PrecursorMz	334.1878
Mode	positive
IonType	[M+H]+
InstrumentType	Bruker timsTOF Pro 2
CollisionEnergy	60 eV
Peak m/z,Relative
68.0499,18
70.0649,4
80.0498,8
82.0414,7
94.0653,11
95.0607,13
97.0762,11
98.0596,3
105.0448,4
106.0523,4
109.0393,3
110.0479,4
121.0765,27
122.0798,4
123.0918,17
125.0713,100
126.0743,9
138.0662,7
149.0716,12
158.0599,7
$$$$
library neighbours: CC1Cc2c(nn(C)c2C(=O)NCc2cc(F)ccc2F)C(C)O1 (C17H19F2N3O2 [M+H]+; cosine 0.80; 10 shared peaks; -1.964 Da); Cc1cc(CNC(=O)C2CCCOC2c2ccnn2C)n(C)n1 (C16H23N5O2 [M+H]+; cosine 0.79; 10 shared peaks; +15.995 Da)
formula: C16H23N5O3
fragments: 149.0716 C8H9N2O+; 138.0662 C6H8N3O+; 125.0713 C6H9N2O+; 123.0918 C7H11N2+; 121.0765 C7H9N2+; 97.0762 C5H9N2+; 95.0607 C5H7N2+; 80.0498 C5H6N+
groups: amide, methoxy, pyrazole
smiles: COc1nn(C)cc1CNC(=O)c1c2c(nn1C)C(C)OC(C)C2
